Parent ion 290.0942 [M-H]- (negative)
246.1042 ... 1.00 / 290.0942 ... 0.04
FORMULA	C14H14FN3O3
PRECURSOR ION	C14H13FN3O3-
GROUPS	carboxylic acid, amide, benzene ring, pyrazole, aryl fluoride
SMILES	Cc1nn(C)c(C)c1C(=O)Nc1ccc(F)c(C(=O)O)c1
NAME	2-fluoro-5-(1,3,5-trimethyl-1H-pyrazole-4-amido)benzoic acid
INSTRUMENT	Orbitrap ID-X
COLLISION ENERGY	NCE 15
